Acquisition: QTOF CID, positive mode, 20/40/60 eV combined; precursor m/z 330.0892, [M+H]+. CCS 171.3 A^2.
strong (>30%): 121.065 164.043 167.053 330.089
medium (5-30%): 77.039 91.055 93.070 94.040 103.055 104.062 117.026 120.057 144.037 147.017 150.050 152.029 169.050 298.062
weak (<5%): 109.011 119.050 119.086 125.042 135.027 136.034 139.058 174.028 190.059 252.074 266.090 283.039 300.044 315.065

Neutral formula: C14H14F3N3OS
Substructure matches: aniline nitrogen; benzene ring; pyrimidine; trifluoromethyl
Structure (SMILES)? CC(Nc1nccc(C(F)(F)F)n1)c1ccc(S(C)=O)cc1
